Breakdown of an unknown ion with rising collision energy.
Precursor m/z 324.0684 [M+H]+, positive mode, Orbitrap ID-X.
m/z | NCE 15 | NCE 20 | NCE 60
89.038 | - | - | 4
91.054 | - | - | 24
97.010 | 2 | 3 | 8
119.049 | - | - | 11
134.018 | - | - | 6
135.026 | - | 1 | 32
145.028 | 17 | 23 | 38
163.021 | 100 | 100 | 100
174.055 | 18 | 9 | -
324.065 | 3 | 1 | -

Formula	C18H13NO3S
Smiles	c1c(C(=O)NCc2cc(-c3ccco3)cs2)oc2ccccc12
